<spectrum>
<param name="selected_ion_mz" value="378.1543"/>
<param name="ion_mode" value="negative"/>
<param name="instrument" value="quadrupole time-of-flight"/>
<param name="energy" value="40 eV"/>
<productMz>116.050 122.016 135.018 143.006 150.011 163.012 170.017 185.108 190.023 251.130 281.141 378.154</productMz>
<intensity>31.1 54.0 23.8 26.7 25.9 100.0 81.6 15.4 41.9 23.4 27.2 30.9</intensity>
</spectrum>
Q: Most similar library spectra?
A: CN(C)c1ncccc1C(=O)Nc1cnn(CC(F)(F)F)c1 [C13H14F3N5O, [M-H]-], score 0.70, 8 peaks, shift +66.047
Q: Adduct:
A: [M-H]-
Q: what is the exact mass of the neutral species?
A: 379.1620
Q: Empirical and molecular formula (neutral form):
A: C18H20F3N5O
Q: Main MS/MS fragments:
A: 281.141 C16H17N4O-, 190.023 C6H3F3N3O-, 185.108 C12H13N2-, 170.017 C6H2F2N3O-, 150.011 C6HFN3O-, 122.016 C5HFN3-, 116.050 C8H6N-
Q: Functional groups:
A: aniline nitrogen; urea; benzene ring; pyrazole; trifluoromethyl
Q: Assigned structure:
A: O=C(Nc1cnn(CC(F)(F)F)c1)N1CCCN2c3ccccc3CC2C1
